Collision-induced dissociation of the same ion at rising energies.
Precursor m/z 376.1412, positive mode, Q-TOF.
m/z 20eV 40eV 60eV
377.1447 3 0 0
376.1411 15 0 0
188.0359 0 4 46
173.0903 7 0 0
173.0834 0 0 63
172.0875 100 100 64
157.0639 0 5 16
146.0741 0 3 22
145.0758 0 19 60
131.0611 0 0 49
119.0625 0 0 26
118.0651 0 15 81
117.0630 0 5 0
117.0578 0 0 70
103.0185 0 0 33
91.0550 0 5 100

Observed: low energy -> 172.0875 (C10H10N3+) base peak; high energy -> 91.0550 (C7H7+) base peak.
1. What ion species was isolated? [M+H]+
2. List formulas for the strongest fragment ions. 188.0359 C10H6NO3+, 173.0834 C9H9N4+, 172.0875 C10H10N3+, 131.0611 C8H7N2+, 118.0651 C8H8N+, 117.0578 C8H7N+, 103.0185 C7H3O+, 91.0550 C7H7+
3. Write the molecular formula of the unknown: C20H17N5O3
4. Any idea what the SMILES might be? CC(NC(=O)c1ccc2c(c1)C(=O)N(C)C2=O)c1ccc(-n2cncn2)cc1
5. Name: 2-methyl-1,3-dioxo-N-{1-[4-(1H-1,2,4-triazol-1-yl)phenyl]ethyl}-2,3-dihydro-1H-isoindole-5-carboxamide
